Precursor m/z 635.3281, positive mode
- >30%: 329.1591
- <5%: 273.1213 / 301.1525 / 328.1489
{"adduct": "[2M+Na]+", "formula": "C15H22N4O3", "smiles": "O=C(O)CCC1CCCCN1C(=O)Cn1cc(C2CC2)nn1", "instrument": "Bruker timsTOF Pro 2", "collision_energy": "stepped 20/40/60 eV", "ccs": "244.2"}
